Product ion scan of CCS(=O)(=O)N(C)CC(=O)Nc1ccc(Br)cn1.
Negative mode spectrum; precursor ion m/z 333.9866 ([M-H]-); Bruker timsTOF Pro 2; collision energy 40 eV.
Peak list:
63.9627/4; 78.9188/24; 162.0229/16; 162.0270/5; 170.9546/100; 241.9948/38
